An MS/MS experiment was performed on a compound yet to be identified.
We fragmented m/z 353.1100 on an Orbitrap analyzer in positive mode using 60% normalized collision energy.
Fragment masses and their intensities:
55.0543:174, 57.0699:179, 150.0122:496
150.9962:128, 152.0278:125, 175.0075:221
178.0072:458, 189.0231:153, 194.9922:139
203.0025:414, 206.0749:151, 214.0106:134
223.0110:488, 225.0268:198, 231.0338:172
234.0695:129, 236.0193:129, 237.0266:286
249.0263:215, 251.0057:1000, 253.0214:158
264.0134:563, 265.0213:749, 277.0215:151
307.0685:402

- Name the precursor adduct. [M+H]+
- Molecular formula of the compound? C15H20N4O2S2
- Any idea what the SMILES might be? CCCCN1CNc2c(C(=O)OCC)sc3nc(SC)nc1c23
